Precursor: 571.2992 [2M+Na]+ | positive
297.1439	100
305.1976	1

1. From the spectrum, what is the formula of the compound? C13H18N6O
2. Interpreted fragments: 297.1439 C13H18N6NaO+
3. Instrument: Bruker timsTOF Pro 2
4. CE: 40 eV
5. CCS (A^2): 232.2
